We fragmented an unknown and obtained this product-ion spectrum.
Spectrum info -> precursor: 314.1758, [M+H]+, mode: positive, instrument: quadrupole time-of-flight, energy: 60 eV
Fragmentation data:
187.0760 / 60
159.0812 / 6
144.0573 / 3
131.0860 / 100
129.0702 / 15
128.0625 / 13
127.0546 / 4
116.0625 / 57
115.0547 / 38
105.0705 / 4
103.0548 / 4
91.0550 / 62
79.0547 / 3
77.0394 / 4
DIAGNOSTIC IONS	77.0394 = phenyl
FORMULA	C19H23NO3
GROUPS	amide, benzene ring, furan
NAME	2-(3,4,7-trimethyl-1-benzofuran-2-carbonyl)-7-oxa-2-azaspiro[3.5]nonane
SMILES	Cc1ccc(C)c2c(C)c(C(=O)N3CC4(CCOCC4)C3)oc12
